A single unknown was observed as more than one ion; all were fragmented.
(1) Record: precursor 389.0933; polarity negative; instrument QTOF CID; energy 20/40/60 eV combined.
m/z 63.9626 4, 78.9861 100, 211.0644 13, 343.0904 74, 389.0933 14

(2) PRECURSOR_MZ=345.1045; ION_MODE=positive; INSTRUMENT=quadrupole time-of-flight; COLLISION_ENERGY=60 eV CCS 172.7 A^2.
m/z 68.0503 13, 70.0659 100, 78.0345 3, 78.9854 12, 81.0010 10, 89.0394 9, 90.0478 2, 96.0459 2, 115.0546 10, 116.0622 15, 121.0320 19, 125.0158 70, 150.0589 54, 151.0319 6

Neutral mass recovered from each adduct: 344.0951 from 389.0933 as [M+HCOO]-; 344.0972 from 345.1045 as [M+H]+.
FORMULA	C15H21ClN2O3S
FRAGMENTS	from the [M+H]+ precursor, 150.0589 C5H12NO2S+, 125.0158 C7H6Cl+, 121.0320 C4H9O2S+, 116.0622 C9H8+, 70.0659 C4H8N+
NAME	N-[3-(4-chlorophenyl)propyl]-3-methanesulfonylpyrrolidine-1-carboxamide
SMILES	CS(=O)(=O)C1CCN(C(=O)NCCCc2ccc(Cl)cc2)C1
